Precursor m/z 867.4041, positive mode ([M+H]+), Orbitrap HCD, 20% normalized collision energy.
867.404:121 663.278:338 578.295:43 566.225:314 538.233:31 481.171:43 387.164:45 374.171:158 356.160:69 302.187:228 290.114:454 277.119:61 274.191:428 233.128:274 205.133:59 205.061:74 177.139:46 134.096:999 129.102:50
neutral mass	866.3963
formula	C45H54N8O10
name	Pristinamycin IA
smiles	CCC1NC(=O)C(NC(=O)c2ncccc2O)C(C)OC(=O)C(c2ccccc2)NC(=O)C2CC(=O)CCN2C(=O)C(Cc2ccc(N(C)C)cc2)N(C)C(=O)C2CCCN2C1=O
main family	Streptomycetaceae
